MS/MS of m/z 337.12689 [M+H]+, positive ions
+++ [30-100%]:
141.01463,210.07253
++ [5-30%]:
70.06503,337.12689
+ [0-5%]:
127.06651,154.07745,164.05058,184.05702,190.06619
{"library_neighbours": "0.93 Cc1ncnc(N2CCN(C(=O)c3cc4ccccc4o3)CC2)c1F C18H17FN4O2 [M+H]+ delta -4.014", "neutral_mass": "336.1198", "formula": "C16H15F3N4O", "fragments": "210.07253 C11H10F2NO+; 154.07745 C7H9FN3+; 141.01463 C7H3F2O+; 70.06503 C4H8N+", "smiles": "Cc1ncnc(N2CCN(C(=O)c3c(F)cccc3F)CC2)c1F", "instrument": "Orbitrap ID-X", "collision_energy": "45% (normalized)"}
